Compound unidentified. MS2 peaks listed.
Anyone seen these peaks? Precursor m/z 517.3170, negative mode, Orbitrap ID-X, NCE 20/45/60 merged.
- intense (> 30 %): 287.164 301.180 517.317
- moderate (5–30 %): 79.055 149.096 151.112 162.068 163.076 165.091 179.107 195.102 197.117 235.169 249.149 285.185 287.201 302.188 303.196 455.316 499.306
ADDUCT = [M-H]-
NEUTRAL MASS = 518.3244
PRECURSOR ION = C30H45O7-
FRAGMENTS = 303.196 C19H27O3-; 301.180 C19H25O3-; 287.164 C18H23O3-
FORMULA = C30H46O7
RDBE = 8
CLASS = Lipids and lipid-like molecules / Prenol lipids
NP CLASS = Terpenoids / Triterpenoids
GROUPS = carboxylic acid, ketone, alcohol, steroid-type tetracycle
SMILES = CC(CC(=O)CC(C)C1CC(O)C2(C)C3=C(C(=O)CC12C)C1(C)CCC(O)C(C)(C)C1CC3O)C(=O)O
NAME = Ganoderic Acid C2
MAIN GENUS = Ganoderma
